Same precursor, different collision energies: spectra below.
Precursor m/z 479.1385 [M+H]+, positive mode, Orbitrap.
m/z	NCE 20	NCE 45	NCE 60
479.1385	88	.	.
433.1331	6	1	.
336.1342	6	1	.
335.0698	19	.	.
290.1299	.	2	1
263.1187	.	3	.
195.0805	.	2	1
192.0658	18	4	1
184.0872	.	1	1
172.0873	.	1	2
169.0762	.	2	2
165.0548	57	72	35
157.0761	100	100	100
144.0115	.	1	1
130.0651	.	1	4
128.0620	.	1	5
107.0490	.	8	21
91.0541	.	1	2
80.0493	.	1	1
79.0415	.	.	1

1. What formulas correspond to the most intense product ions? 335.0698 C15H15N2O5S+; 192.0658 C10H10NO3+; 165.0548 C9H9O3+; 157.0761 C10H9N2+; 107.0490 C7H7O+
2. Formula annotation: C24H22N4O5S
3. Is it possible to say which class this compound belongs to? Azoles / Pyrazoles
4. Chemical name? Taprenepag
5. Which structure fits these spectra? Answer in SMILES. O=C(O)COc1cccc(CN(Cc2ccc(-n3cccn3)cc2)S(=O)(=O)c2cccnc2)c1
